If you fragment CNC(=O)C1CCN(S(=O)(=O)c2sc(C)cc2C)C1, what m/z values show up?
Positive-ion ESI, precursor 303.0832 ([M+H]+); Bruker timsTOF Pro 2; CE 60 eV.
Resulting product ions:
70.0663	35	C4H8N+
77.0394	41
78.0469	50
82.0661	43	C5H8N+
98.0609	35	C5H8NO+
99.0270	100	C5H7S+
111.0270	75	C6H7S+
127.0218	35
CCS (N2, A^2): 163.9
